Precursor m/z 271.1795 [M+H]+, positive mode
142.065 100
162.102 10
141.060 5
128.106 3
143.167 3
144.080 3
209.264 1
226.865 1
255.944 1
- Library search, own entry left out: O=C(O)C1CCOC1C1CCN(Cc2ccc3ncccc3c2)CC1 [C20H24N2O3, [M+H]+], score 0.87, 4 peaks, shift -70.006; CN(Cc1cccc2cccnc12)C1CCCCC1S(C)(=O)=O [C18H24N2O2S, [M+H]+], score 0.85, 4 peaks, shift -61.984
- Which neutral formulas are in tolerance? C12H22F4N2 (+1.2 ppm), C10H19FN8 (+2.0 ppm), C7H20F2N8O (-2.2 ppm), C17H22N2O (-3.7 ppm), C9H24ClFN6 (-4.7 ppm); 8 CHNOPSFCl formulas within 10 ppm
- From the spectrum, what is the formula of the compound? C17H22N2O
- Report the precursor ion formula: C17H23N2O+
- Anyone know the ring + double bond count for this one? 8
- Which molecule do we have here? rac-[(2R,4S)-4-methyl-1-[(quinolin-5-yl)methyl]piperidin-2-yl]methanol
- Identify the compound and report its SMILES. n1cccc2c(CN3CCC(C)CC3CO)cccc12
- Which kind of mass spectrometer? Bruker timsTOF Pro 2
- Which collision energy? 40 eV
